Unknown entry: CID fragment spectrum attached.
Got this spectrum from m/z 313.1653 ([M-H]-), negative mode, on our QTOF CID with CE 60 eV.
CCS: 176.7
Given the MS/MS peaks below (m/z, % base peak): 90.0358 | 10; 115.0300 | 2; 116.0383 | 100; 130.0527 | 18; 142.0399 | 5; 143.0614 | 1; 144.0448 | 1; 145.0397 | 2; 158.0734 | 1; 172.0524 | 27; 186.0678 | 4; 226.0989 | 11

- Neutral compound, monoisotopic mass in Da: 314.1743
- Formula, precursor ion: C17H21N4O2-
- Fragment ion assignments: 226.0989 C13H12N3O-; 172.0524 C9H6N3O-; 116.0383 C7H4N2-
- Assignment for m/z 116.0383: C7H4N2-
- What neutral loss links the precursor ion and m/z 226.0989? C4H9NO
- Formula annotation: C17H22N4O2
- Degrees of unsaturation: 9
- Detected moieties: amide, benzene ring, piperidine, pyrazole
- Structure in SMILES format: CCCNC(=O)C1CCN(C(=O)c2cccc3[nH]ncc23)CC1
